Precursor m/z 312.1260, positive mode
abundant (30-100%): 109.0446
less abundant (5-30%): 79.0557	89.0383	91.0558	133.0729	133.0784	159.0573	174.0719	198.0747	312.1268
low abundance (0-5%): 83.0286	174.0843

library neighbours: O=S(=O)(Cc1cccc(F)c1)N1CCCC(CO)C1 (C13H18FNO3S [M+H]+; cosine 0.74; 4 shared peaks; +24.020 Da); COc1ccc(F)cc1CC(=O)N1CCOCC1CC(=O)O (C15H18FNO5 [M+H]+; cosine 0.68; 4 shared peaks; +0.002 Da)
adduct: [M+H]+
formula: C16H14FN5O
groups: amide, benzene ring, aryl fluoride
smiles: Cc1cc(C(=O)NCc2cccc(F)c2)ccc1-n1cnnn1
name: N-[(3-fluorophenyl)methyl]-3-methyl-4-(1H-1,2,3,4-tetrazol-1-yl)benzamide
instrument: Bruker timsTOF Pro 2
collision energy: 40 eV
ccs: 251.4
